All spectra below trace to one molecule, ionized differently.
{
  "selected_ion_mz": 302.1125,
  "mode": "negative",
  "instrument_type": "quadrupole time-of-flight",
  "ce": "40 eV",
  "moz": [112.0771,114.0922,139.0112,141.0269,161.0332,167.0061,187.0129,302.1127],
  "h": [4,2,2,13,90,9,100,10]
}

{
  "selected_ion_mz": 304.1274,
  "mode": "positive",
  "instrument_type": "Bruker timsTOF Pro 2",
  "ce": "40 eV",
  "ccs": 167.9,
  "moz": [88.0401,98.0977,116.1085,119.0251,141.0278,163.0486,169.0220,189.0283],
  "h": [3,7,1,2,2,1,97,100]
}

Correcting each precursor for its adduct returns 303.1198 from 302.1125 as [M-H]-, 303.1201 from 304.1274 as [M+H]+.
Question: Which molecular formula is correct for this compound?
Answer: C13H16F3N3O2
Question: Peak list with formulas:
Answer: from the [M+H]+ precursor, 189.0283 C7H4F3N2O+, 98.0977 C6H12N+
Question: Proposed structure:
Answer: O=C(Nc1ccc(C(F)(F)F)nc1)N1CCCC(O)CC1
Question: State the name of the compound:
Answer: 4-hydroxy-N-[6-(trifluoromethyl)pyridin-3-yl]azepane-1-carboxamide
